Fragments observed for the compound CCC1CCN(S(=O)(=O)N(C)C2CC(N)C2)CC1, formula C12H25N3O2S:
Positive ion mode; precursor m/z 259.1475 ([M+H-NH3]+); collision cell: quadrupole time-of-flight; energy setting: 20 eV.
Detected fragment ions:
strong (>30%): 259.147 148.043 112.113 84.081
medium (5-30%): 82.066
weak (<5%): 217.101 205.100 152.144 114.128 83.086 70.066
